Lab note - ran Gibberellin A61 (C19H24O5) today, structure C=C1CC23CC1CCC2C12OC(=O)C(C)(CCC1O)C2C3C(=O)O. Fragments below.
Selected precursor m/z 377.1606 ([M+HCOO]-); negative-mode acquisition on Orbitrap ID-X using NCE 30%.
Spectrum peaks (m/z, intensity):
LARGE [>30%] at m/z 331.1531 [C19H23O5-] 303.1222 [C17H19O5-] 359.1477 243.1742 [C17H23O-].
MEDIUM [5-30%] at m/z 377.1581 287.1645 [C18H23O3-] 215.1437 [C15H19O-].
